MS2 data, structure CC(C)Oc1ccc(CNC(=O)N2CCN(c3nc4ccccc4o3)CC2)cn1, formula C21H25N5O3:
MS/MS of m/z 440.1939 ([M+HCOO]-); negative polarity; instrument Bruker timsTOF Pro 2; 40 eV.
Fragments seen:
132.0326	13
133.0408	47 "C7H5N2O-"
202.0984	100 "C11H12N3O-"
CCS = 221.8
